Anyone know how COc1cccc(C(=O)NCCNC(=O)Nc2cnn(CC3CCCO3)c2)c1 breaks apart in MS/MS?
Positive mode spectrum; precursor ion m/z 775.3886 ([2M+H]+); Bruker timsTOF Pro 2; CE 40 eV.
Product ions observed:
135.047 ... 6
168.114 ... 92
178.089 ... 6
195.113 ... 26
221.092 ... 25
388.198 ... 100
CCS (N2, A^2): 259.0
